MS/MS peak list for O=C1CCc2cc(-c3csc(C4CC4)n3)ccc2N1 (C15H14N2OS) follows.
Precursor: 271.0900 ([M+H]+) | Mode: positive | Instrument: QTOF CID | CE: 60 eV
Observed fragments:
115.0548 / 100 [C9H7+]
130.0660 / 55 [C9H8N+]
132.0812 / 85
142.0660 / 77
143.0735 / 82
148.0220 / 47
149.0300 / 61
174.0372 / 50 [C10H8NS+]
CCS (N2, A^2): 167.0
